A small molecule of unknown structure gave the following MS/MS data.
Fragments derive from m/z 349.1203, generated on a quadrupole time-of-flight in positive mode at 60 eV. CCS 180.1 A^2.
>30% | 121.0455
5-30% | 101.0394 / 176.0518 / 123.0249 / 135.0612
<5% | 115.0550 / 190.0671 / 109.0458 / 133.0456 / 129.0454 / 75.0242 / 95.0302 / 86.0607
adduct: [M+H]+
neutral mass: 348.1121
precursor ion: C17H18FN2O5+
fragments: 176.0518 C10H7FNO+
formula: C17H17FN2O5
groups: carboxylic acid, amide, benzene ring, morpholine, aryl fluoride
smiles: O=C(O)C1COCCN1C(=O)CCc1ncc(-c2ccccc2F)o1
